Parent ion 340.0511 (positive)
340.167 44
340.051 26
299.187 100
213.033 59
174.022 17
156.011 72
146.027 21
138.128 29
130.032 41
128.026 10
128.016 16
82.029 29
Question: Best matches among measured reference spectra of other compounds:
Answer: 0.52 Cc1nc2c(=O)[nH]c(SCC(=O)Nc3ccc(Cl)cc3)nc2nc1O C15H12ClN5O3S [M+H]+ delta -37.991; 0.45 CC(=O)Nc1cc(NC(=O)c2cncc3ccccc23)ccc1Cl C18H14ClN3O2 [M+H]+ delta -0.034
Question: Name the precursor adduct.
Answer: [M+H]+
Question: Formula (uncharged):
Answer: C14H14ClN3O3S
Question: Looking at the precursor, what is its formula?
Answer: C14H15ClN3O3S+
Question: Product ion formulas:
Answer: 213.033 C8H9N2O3S+, 156.011 C6H6NO2S+, 128.026 C6H7ClN+
Question: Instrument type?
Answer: Orbitrap ID-X
Question: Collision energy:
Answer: NCE 30
